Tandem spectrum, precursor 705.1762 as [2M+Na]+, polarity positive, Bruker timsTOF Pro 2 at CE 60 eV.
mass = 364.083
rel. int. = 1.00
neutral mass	341.0933
formula	C15H19NO6S
precursor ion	C30H38N2NaO12S2+
